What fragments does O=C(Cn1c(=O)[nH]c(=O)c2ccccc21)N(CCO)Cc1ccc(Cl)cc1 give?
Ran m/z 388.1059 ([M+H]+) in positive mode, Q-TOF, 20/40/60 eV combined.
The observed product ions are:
```
(370.0972,4) [C19H17ClN3O3+]
(203.0463,10)
(186.0690,27) [C9H13ClNO+]
(175.0510,9) [C9H7N2O2+]
(132.0454,22) [C8H6NO+]
(125.0162,100) [C7H6Cl+]
(89.0395,3) [C7H5+]
```
Ion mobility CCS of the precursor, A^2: 189.6
